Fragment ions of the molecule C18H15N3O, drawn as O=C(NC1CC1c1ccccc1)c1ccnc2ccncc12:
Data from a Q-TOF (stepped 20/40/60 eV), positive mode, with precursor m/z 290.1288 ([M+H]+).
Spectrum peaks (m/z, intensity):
76.0313	4	C6H4+
91.0547	6	C7H7+
102.0345	2
103.0422	42
115.0546	8	C9H7+
117.0696	9	C9H9+
129.0452	8	C8H5N2+
130.0530	73	C8H6N2+
144.0685	6
157.0400	7	C9H5N2O+
159.0555	7	C9H7N2O+
168.0571	5	C10H6N3+
170.0717	2	C10H8N3+
174.0666	4	C9H8N3O+
185.0585	3	C10H7N3O+
186.0666	14	C10H8N3O+
198.0669	3	C11H8N3O+
245.1075	3
290.1293	100	C18H16N3O+
CCS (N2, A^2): 176.7
